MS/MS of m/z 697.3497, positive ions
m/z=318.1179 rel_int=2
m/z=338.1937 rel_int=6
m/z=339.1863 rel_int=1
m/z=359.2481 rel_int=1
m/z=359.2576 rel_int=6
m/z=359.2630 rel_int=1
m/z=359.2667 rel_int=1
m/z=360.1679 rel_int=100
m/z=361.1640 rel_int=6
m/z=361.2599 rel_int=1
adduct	[2M+Na]+
formula	C20H23N3O2
fragments	360.1679 C20H23N3NaO2+
instrument	Bruker timsTOF Pro 2
collision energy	20 eV
ccs	262.3
